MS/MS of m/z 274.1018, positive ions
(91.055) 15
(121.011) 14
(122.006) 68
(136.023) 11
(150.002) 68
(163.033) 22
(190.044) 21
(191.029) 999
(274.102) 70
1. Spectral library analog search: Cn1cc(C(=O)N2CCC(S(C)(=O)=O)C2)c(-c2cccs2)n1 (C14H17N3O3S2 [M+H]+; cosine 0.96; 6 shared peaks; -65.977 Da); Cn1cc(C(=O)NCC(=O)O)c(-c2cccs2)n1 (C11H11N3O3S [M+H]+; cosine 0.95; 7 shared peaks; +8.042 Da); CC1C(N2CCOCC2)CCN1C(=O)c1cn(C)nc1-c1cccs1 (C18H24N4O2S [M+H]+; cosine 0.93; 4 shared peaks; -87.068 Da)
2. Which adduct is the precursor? [M+H]+
3. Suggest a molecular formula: C14H15N3OS
4. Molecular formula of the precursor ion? C14H16N3OS+
5. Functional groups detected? amide; thiophene; pyrazole
6. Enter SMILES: Cn1cc(C(=O)N2CC3(CC3)C2)c(-c2cccs2)n1
7. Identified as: 5-[1-methyl-3-(thiophen-2-yl)-1H-pyrazole-4-carbonyl]-5-azaspiro[2.3]hexane
8. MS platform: Bruker timsTOF Pro 2
9. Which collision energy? stepped 20/40/60 eV
10. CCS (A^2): 162.9
